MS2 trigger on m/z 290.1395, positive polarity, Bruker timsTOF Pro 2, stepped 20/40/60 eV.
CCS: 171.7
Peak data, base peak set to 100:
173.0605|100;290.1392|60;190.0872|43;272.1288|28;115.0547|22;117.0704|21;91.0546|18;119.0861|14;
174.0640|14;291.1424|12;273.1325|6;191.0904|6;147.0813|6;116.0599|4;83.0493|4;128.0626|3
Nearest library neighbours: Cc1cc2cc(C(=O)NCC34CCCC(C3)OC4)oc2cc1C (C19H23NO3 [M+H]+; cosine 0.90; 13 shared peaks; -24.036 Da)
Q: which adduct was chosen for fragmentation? [M+H]+
Candidate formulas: C8H21ClFN5O3 (+1.8 ppm), C16H19NO4 (+2.8 ppm), C11H20ClN5O2 (+5.8 ppm), C9H16FN7O3 (+8.2 ppm); 23 CHNOPSFCl formulas within 10 ppm
What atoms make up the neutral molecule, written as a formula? C16H19NO4
Rings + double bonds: 8
Substructures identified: amide, alcohol, benzene ring, furan
Write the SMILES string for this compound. Cc1c(C(=O)NC2CC(O)C(O)C2)oc2c(C)cccc12
